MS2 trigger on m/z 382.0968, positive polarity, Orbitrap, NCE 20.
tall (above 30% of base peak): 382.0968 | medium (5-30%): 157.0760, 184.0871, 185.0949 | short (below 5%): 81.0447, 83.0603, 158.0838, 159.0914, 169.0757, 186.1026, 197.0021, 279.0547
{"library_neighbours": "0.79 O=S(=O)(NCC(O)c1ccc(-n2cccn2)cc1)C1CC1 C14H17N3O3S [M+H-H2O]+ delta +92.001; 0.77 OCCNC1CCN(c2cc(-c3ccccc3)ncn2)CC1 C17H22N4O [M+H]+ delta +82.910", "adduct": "[M+H]+", "neutral_mass": "381.0896", "candidate_formulas": "C18H15N5O3S (-0.1 ppm), C9H15F4N5O7 (-3.2 ppm), C20H16ClN3O3 (+3.9 ppm), C19H16N3O4P (+4.4 ppm); 72 CHNOPSFCl formulas within 5 ppm", "formula": "C18H15N5O3S", "fragments": "184.0871 C11H10N3+, 157.0760 C10H9N2+", "groups": "sulfonamide; benzene ring; imidazole; pyrazole", "smiles": "O=c1[nH]c2ccc(S(=O)(=O)N3Cc4cnn(-c5ccccc5)c4C3)cc2[nH]1"}
